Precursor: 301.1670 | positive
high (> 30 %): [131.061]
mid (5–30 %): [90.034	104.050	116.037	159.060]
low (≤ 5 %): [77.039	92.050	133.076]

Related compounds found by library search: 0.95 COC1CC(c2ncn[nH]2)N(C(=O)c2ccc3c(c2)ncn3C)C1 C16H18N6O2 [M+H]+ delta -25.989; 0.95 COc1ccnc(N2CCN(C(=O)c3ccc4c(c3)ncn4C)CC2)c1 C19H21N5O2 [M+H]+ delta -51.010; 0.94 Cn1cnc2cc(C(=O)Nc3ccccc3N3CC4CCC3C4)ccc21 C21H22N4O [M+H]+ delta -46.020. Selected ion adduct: [M+H]+. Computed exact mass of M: 300.1586. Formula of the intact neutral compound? C16H20N4O2. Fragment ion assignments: 131.061 C8H7N2+, 116.037 C7H4N2+, 90.034 C6H4N+. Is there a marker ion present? 77.039 = phenyl. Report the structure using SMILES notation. CC(CN1CCCC1=O)NC(=O)c1ccc2c(c1)ncn2C. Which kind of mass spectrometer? Bruker timsTOF Pro 2. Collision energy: 60 eV. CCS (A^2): 177.8.
